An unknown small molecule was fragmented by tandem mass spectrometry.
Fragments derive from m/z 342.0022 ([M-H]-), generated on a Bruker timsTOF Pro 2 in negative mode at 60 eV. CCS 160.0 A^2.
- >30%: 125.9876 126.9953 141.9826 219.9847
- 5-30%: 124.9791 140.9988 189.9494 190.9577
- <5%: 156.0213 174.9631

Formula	C11H12ClF2NO5S
Smiles	CN(CCC(=O)O)S(=O)(=O)c1cc(Cl)ccc1OC(F)F
Name	3-[N-methyl-5-chloro-2-(difluoromethoxy)benzenesulfonamido]propanoic acid
